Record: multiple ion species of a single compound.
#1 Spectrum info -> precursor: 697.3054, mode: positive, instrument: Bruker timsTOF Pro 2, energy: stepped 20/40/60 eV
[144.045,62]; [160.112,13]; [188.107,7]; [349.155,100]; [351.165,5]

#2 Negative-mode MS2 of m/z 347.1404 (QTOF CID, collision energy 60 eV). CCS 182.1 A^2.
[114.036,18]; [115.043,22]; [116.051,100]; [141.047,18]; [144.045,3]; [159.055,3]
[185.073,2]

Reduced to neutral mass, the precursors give 348.1491 from 697.3054 as [2M+H]+, 348.1477 from 347.1404 as [M-H]-.
{"formula": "C21H20N2O3", "fragments": "from the [M-H]- precursor, 144.045 C9H6NO-, 141.047 C9H5N2-, 116.051 C8H6N-, 115.043 C8H5N-, 114.036 C8H4N-", "smiles": "O=C(c1cccc2cc[nH]c12)N1CCC(C(=O)O)(c2ccccc2)CC1", "name": "1-(1H-indole-7-carbonyl)-4-phenylpiperidine-4-carboxylic acid"}
